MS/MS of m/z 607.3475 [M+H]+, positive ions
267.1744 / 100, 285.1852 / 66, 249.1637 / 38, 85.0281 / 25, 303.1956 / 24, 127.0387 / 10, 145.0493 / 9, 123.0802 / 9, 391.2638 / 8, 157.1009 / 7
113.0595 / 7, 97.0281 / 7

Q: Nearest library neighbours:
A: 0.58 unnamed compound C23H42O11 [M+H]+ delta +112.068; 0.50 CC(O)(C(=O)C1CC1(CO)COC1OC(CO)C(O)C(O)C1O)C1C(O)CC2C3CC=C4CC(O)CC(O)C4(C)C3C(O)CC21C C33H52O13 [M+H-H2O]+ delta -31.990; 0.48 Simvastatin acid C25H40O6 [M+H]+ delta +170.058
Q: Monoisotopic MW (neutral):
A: 606.3404
Q: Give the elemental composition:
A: C33H50O10
Q: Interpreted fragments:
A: 303.1956 C19H27O3+; 285.1852 C19H25O2+; 267.1744 C19H23O+; 249.1637 C19H21+; 85.0281 C4H5O2+
Q: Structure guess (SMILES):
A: C=C(CCC1=C(C)C2C(CC3C4CC=C5CC(O)CC(O)C5(C)C4C(O)CC32C)O1)COC1OC(CO)C(O)C(O)C1O
Q: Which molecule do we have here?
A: (1beta,3beta,9xi,11alpha,14xi)-1,3,11-Trihydroxyfurosta-5,20(22),25-trien-27-yl beta-D-glucopyranoside
Q: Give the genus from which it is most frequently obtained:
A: Helleborus
Q: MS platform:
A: Orbitrap ID-X
Q: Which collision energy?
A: NCE 30
